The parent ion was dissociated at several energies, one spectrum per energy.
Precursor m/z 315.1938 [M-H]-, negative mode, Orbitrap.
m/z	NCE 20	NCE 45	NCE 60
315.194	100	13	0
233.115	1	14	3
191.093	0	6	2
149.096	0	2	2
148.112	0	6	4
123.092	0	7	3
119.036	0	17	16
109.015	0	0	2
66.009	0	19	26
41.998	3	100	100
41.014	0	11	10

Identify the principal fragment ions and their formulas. 233.115 C10H13N6O-. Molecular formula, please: C16H24N6O. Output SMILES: C1CCCN(c2nc3nonc3nc2N2CCCCCC2)CC1.
